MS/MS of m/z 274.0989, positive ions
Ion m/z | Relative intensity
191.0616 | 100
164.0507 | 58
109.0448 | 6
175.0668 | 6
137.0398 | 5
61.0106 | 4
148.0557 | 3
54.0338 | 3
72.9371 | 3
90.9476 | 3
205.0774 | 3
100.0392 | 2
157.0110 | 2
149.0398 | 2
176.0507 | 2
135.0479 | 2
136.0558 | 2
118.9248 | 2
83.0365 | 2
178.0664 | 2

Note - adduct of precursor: [M+H]+. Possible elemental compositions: C6H14ClF2N7O (-0.1 ppm), C14H12FN3O2 (+1.0 ppm), C7H12FN9S (-1.5 ppm), C11H16ClF4N (+3.2 ppm); 12 CHNOPSFCl formulas within 5 ppm. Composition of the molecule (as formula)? C14H12FN3O2. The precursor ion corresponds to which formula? C14H13FN3O2+. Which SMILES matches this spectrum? Cn1nccc1-c1ccc(F)cc1OCc1ccon1. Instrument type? Orbitrap ID-X. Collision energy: NCE 60%.
